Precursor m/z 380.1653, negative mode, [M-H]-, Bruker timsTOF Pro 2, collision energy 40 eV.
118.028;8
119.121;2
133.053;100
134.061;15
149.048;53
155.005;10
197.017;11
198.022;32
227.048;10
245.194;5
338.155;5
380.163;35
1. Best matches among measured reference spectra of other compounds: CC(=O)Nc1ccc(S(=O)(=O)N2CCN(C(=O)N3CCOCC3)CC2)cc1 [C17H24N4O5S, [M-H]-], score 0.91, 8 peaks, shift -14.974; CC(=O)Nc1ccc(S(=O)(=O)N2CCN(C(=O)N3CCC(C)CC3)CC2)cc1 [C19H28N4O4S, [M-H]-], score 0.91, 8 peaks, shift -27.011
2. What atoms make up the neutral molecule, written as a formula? C18H27N3O4S
3. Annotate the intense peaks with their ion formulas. 227.048 C9H11N2O3S-; 198.022 C8H8NO3S-; 155.005 C6H5NO2S-; 134.061 C8H8NO-; 133.053 C8H7NO-
4. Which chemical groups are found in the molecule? amide; sulfonamide; benzene ring
5. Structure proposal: CC(=O)Nc1ccc(S(=O)(=O)N(C)CC(=O)NC2CCCCCC2)cc1
